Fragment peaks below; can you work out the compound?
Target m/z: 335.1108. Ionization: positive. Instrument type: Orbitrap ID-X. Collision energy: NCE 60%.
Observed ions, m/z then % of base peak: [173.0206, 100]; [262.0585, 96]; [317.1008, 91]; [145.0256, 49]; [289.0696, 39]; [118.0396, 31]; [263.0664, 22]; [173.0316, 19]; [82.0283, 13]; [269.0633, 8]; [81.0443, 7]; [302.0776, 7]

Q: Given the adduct [M+H]+, what is the neutral mass? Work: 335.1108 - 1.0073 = 334.1035 Da.
Mass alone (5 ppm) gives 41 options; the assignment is C16H13F3N4O, error -1.9 ppm, RDBE 11.
Which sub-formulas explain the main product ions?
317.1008 C16H12F3N4+, loss of water (H2O)
302.0776 C15H9F3N4+, loss of CH5O
289.0696 C14H8F3N4+, loss of C2H6O
269.0633 C14H7F2N4+, loss of C2H7FO
173.0206 C8H4F3O+, loss of C8H10N4
145.0256 C7H4F3+, loss of C9H10N4O
118.0396 C6H4N3+, loss of C10H10F3NO
We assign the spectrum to N-{2-ETHYL-[1,2,4]TRIAZOLO[1,5-A]PYRIDIN-8-YL}-4-(TRIFLUOROMETHYL)BENZAMIDE, formula C16H13F3N4O, SMILES CCc1nc2c(NC(=O)c3ccc(C(F)(F)F)cc3)cccn2n1.
